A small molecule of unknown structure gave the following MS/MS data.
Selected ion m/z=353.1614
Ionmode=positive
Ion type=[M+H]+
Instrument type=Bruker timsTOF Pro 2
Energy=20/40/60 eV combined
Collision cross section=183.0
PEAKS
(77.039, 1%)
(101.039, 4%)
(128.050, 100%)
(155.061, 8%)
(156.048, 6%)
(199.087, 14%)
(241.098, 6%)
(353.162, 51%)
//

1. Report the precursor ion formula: C19H21N4O3+
2. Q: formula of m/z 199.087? C12H11N2O+
3. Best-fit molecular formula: C19H20N4O3
4. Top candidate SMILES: CC(C)c1nnc(C2CN(C(=O)c3nccc4ccccc34)CCO2)o1
